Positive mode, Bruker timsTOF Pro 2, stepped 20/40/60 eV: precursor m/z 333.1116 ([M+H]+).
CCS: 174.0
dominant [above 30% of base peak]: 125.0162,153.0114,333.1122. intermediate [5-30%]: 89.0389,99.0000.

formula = C16H17ClN4O2
smiles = Cc1c(Cl)cccc1C(=O)N1CCC(c2cc(O)nc(N)n2)C1
